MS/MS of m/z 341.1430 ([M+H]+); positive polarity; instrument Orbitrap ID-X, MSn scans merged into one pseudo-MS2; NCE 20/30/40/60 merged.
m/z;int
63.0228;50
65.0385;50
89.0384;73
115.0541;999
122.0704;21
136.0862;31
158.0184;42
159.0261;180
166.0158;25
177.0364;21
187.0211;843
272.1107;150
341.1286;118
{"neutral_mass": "340.1358", "precursor_ion": "C18H21N4OS+", "fragments": "272.1107 C16H18NOS+, 187.0211 C11H7OS+, 159.0261 C10H7S+", "formula": "C18H20N4OS", "rdbe": "11", "groups": "amide, benzene ring, thiophene", "smiles": "CC(C)C(Cn1nccn1)NC(=O)c1ccc(-c2ccsc2)cc1"}
